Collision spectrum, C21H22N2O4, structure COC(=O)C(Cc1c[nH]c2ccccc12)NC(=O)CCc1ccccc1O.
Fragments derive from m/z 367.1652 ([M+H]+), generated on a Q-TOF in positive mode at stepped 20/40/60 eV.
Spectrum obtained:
Tall (>30%) at m/z 107.0498 159.0924 160.0765 202.0870 219.1133.
Medium (5-30%) at m/z 77.0387 115.0548 121.0655 130.0657 132.0815 142.0660 143.0732 145.0527 170.0606 307.1441 367.1665.
CCS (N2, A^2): 182.1
